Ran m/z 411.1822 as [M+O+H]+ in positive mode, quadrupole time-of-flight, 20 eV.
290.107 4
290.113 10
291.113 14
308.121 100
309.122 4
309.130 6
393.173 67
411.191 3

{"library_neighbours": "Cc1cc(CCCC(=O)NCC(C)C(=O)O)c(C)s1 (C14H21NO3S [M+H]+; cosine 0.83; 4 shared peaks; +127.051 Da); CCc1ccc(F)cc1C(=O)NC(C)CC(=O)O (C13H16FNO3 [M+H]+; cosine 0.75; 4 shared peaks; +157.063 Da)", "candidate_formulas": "C17H32ClN2O4P (+3.0 ppm), C19H24F2N4O3 (-4.2 ppm), C18H32Cl2F4 (-4.3 ppm), C20H28FN2O3P (-5.5 ppm), C16H31Cl2F3N2O (+8.8 ppm); 97 CHNOPSFCl formulas within 10 ppm", "formula": "C19H24F2N4O3", "fragments": "393.173 C19H23F2N4O3+, 308.121 C15H16F2N3O2+", "rdbe": "9", "smiles": "Cc1cc(C(=O)N(C)CC(O)CN2CCOCC2)nn1-c1c(F)cccc1F"}
